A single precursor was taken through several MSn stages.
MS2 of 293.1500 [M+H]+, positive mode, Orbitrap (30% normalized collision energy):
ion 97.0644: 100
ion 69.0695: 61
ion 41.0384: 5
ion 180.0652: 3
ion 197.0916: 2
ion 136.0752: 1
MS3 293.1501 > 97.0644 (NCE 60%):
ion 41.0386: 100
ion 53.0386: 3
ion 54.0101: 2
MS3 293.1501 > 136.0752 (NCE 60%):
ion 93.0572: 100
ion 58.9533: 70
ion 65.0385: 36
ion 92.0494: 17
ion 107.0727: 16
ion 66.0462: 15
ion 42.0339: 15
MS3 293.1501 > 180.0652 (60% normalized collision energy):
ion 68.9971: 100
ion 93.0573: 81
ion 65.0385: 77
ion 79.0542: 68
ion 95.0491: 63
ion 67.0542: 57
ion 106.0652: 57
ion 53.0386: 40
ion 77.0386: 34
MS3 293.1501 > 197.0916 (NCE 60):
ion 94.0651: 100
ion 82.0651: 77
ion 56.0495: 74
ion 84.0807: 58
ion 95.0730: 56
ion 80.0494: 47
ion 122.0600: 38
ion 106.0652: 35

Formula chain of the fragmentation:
C15H21N2O4+ -(C9H12N2O3)-> C6H9O+
C15H21N2O4+ -(C7H11NO3)-> C8H10NO+
C15H21N2O4+ -(C6H11NO)-> C9H10NO3+
C15H21N2O4+ -(C6H8O)-> C9H13N2O3+
Formula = C15H20N2O4
Smiles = CCC1(C(=O)N2CCC(c3cc(C(=O)O)on3)CC2)CC1
